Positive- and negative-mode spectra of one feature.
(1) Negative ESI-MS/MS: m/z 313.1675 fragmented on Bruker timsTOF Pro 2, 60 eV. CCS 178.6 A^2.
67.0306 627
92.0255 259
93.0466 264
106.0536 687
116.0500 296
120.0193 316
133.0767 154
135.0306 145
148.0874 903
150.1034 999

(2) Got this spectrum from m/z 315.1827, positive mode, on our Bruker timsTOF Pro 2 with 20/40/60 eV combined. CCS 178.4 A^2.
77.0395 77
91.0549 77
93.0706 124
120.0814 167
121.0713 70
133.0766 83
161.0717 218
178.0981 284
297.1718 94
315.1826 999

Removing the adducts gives 314.1748 from 313.1675 as [M-H]-; 314.1754 from 315.1827 as [M+H]+.
Chemical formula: C17H22N4O2
Major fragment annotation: from the [M+H]+ precursor, 297.1718 C17H21N4O+; 178.0981 C9H12N3O+; 161.0717 C9H9N2O+; 120.0814 C8H10N+; 93.0706 C7H9+
Best-matching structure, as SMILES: O=C(NCc1ccccc1CO)c1cn[nH]c1C1CCCCN1
Name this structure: N-{[2-(hydroxymethyl)phenyl]methyl}-5-(piperidin-2-yl)-1H-pyrazole-4-carboxamide
